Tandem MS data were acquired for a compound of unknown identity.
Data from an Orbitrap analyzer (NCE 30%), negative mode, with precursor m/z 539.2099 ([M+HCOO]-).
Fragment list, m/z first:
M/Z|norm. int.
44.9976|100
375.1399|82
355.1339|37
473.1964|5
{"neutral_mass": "494.2116", "fragments": "473.1964 C26H30FO7-, 44.9976 CHO2-", "formula": "C26H32F2O7", "rdbe": "10", "class": "Lipids and lipid-like molecules > Steroids and steroid derivatives > Pregnane steroids", "groups": "ester, ketone, alcohol, steroid-type tetracycle", "smiles": "CC(=O)OCC(=O)C12OC(C)(C)OC1CC1C3CC(F)C4=CC(=O)C=CC4(C)C3(F)C(O)CC12C", "name": "fluocinonide"}
